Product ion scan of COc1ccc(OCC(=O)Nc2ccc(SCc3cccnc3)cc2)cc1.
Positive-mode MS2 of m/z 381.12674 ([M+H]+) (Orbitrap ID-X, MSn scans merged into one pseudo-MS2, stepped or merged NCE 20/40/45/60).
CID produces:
high (>30%):
93.05719
mid (5-30%):
65.03855; 66.04634; 67.04159; 92.04943; 257.07430; 381.12654
low (<5%):
41.02606; 51.02295; 94.06503
